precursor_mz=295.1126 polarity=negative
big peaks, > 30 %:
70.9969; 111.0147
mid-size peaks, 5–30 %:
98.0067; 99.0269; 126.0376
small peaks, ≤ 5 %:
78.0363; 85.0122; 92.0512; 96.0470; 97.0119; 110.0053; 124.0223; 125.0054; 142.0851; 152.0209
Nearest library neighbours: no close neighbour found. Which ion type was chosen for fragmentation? [M-H]-. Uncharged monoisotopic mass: 296.1195. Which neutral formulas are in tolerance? C22H16O (-0.8 ppm), C14H20N2O3S (+1.4 ppm), C10H20N2O8 (-7.1 ppm); 34 CHNOPSFCl formulas within 10 ppm. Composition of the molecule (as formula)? C14H20N2O3S. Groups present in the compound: carboxylic acid, amide, piperidine, thiazole. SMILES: Cc1ncsc1CCC(=O)N1CCC(CC(=O)O)CC1. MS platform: Bruker timsTOF Pro 2. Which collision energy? 60 eV. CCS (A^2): 179.9.
